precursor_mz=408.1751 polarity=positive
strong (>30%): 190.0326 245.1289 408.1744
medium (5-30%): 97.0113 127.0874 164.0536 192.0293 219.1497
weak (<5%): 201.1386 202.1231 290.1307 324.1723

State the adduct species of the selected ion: [M+H]+. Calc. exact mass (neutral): 407.1667. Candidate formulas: C31H21N (+1.0 ppm), C23H25N3O2S (+2.6 ppm), C10H30ClN9O2S2 (+6.3 ppm); 129 CHNOPSFCl formulas within 10 ppm. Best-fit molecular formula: C23H25N3O2S. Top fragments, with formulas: 245.1289 C14H17N2O2+, 219.1497 C13H19N2O+, 202.1231 C13H16NO+, 190.0326 C10H8NOS+, 164.0536 C9H10NS+, 127.0874 C6H11N2O+, 97.0113 C5H5S+. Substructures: amide, benzene ring, piperidine, thiophene. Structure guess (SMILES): O=C(NC1CCCN(C(=O)Cc2ccccc2)C1)c1cccn1Cc1cccs1. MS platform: Bruker timsTOF Pro 2. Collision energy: 20 eV. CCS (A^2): 189.2.
